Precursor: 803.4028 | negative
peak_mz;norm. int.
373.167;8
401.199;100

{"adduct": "[2M-H]-", "formula": "C24H26N4O2", "groups": "amide; benzene ring; piperazine; imidazole", "name": "5-{4-[1-(2-methylphenyl)cyclobutanecarbonyl]piperazine-1-carbonyl}-1H-1,3-benzodiazole", "smiles": "Cc1ccccc1C1(C(=O)N2CCN(C(=O)c3ccc4[nH]cnc4c3)CC2)CCC1", "instrument": "Bruker timsTOF Pro 2", "collision_energy": "stepped 20/40/60 eV", "ccs": "267.1"}
